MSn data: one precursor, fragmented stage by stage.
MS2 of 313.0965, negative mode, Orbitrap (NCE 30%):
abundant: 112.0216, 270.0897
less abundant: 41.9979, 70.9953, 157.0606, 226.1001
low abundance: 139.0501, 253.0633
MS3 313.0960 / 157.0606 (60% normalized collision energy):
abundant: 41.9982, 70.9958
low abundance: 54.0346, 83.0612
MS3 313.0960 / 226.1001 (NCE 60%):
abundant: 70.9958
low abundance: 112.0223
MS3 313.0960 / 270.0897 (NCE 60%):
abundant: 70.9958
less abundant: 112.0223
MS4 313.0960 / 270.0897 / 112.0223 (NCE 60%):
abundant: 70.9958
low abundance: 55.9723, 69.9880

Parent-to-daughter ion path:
C12H17N4O4S-, minus CHNO gives C11H16N3O3S-, minus C6H10N2O3 gives C5H6NS-
adduct: [M-H]-
formula: C12H18N4O4S
smiles: O=C(N)NCCCC(NC(=O)c1sc(C)nc1C)C(=O)O
